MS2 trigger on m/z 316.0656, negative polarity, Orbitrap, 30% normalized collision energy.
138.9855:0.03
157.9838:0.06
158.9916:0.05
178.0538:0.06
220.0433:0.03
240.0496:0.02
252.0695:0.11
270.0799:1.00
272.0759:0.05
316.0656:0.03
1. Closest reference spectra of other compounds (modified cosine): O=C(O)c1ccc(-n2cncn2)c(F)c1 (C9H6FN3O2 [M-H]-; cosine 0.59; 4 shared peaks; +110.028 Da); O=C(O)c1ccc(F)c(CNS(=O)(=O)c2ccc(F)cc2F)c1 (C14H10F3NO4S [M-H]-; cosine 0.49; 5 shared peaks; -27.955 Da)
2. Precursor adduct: [M-H]-
3. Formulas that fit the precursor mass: C13H16FNO5S (-1.4 ppm), C8H15Cl2F2N7 (-1.7 ppm), C13H14ClF2N3O2 (-4.4 ppm); 25 CHNOPSFCl formulas within 5 ppm
4. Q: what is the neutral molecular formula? C13H16FNO5S
5. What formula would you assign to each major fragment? 272.0759 C12H15FNO3S-; 252.0695 C12H14NO3S-; 178.0538 C6H12NO3S-; 157.9838 C6H3FO2S-; 138.9855 C6H3O2S-
6. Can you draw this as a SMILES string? COC1CCN(S(=O)(=O)c2ccc(C(=O)O)cc2F)CC1
